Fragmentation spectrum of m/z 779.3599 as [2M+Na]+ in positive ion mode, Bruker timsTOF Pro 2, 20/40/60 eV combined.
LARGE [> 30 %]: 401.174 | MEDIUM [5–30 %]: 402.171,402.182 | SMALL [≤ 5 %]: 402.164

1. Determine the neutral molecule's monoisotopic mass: 378.1838
2. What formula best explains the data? C17H26N6O2S
